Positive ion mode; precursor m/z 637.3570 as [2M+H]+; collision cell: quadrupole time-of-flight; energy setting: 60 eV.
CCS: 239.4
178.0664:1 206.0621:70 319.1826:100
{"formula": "C18H23FN2O2", "smiles": "CC1CCCCN(C(=O)c2cc(N3CCCC3=O)ccc2F)C1"}
